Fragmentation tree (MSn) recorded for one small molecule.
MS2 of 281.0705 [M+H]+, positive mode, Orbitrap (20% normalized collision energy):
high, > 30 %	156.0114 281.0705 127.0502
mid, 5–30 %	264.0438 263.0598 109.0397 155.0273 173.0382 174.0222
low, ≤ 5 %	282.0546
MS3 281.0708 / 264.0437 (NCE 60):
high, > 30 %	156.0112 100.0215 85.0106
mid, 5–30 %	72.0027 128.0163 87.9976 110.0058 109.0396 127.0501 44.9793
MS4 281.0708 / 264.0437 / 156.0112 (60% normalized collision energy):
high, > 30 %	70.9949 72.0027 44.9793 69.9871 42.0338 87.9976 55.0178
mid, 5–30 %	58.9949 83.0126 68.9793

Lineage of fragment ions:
C11H13N4O3S+, minus H3N gives C11H10N3O3S+, minus C5H4N2O gives C6H6NO2S+
1. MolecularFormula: C11H12N4O3S
2. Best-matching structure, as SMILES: c1(C(=O)NCc2nc(C)c(C(=O)O)s2)cc(C)[nH]n1
